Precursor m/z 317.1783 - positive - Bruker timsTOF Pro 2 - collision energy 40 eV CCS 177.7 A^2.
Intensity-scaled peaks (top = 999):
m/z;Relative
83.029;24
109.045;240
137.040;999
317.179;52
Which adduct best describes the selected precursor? [M+H]+. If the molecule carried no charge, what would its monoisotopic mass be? 316.1699. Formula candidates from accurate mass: C17H21FN4O (+3.4 ppm), C9H25FN6O3S (+5.5 ppm), C13H27ClF2N2O2 (-6.0 ppm), C12H21F5N4 (+7.5 ppm); 24 CHNOPSFCl formulas within 10 ppm. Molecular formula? C17H21FN4O. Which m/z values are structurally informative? 109.045 = fluorobenzyl. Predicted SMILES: Cc1cc(F)ccc1C(=O)N1CCn2c(CC(C)C)nnc2C1.
